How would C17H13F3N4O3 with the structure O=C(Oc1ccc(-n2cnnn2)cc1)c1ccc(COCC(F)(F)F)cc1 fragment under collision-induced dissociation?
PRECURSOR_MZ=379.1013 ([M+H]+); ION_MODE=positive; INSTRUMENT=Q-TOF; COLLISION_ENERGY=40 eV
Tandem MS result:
217.048 100
189.053 12
118.042 9
89.039 25
CCS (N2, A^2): 204.4
